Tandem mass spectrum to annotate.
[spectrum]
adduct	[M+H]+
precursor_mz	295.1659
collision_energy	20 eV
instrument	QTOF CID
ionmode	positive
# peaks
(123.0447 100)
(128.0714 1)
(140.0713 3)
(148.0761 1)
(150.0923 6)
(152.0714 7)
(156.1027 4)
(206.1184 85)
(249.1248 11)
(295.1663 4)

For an [M+H]+ ion, the uncharged species has mass 295.1659 - 1.0073 = 294.1586 Da.
Even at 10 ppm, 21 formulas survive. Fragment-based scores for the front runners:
C15H22N2O4 +2.3 ppm, 100%
C10H23ClN6O2 +5.2 ppm, 46%
C9H23N6O3P +5.8 ppm, 48%
C8H19FN8O3 +7.5 ppm, 51%
We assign C15H22N2O4, which fits the MS/MS peaks best (+2.3 ppm; RDBE = 6).
Fragment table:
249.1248 C13H17N2O3+, loss of ethanol (C2H6O)
206.1184 C12H16NO2+, loss of C3H7NO2
156.1027 C8H14NO2+, loss of C7H9NO2
152.0714 C8H10NO2+, loss of C7H13NO2
150.0923 C9H12NO+, loss of C6H11NO3
140.0713 C7H10NO2+, loss of C8H13NO2
123.0447 C7H7O2+, loss of C8H16N2O2
Parts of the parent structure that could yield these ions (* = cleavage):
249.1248 *C(=O)NC(CNC(=O)c1ccc(CC)o1)C1CC1
206.1184 *C(CNC(=O)c1ccc(CC)o1)C1CC1
156.1027 *CC(NC(=O)OCC)C1CC1
152.0714 *CNC(=O)c1ccc(CC)o1
Here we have ethyl N-{1-cyclopropyl-2-[(5-ethylfuran-2-yl)formamido]ethyl}carbamate, C15H22N2O4, whose SMILES is CCOC(=O)NC(CNC(=O)c1ccc(CC)o1)C1CC1.
